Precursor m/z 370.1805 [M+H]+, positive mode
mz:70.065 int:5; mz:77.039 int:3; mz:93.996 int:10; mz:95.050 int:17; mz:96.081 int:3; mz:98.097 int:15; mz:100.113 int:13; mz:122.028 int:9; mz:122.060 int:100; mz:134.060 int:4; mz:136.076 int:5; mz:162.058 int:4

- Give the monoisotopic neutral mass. 369.1722
- Predicted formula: C17H27N3O4S
- Propose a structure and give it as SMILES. CCN(CC(=O)Nc1ccc(OC)cc1)S(=O)(=O)N1CCCCCC1
- MS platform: Bruker timsTOF Pro 2
- Which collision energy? 60 eV
- Collision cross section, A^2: 186.3
